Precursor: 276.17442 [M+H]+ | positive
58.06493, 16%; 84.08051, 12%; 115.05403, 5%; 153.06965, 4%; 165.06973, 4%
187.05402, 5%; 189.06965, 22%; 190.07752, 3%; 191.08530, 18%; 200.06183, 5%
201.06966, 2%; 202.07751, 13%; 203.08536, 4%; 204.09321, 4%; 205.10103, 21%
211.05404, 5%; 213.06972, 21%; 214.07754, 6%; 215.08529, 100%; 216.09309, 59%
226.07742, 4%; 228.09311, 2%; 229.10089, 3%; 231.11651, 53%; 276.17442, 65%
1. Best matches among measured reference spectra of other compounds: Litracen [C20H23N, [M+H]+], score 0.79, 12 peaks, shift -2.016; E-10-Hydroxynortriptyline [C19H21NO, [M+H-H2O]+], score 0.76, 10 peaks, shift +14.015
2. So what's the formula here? C20H21N
3. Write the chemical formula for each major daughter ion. 231.11651 C18H15+; 216.09309 C17H12+; 215.08529 C17H11+
4. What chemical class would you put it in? Benzenoids / Dibenzocycloheptenes
5. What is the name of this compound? cyclobenzaprine
6. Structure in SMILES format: CN(C)CCC=C1c2ccccc2C=Cc2ccccc21
7. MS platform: Orbitrap ID-X, MSn scans merged into one pseudo-MS2
8. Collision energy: merged NCE 20/30/40/60
